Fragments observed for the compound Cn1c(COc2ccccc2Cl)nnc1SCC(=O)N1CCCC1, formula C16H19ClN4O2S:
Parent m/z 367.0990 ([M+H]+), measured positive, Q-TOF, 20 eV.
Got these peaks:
{"data": [[169.0309,87],[240.1045,53],[296.0265,999],[367.0997,225]]}
